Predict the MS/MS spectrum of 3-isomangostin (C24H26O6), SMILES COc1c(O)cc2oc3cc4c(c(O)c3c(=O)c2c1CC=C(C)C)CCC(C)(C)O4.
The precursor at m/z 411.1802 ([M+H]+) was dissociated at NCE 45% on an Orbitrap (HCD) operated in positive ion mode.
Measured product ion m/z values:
271.0599 50
299.0547 999
322.0828 42
337.1066 102
355.1168 911
411.1790 37
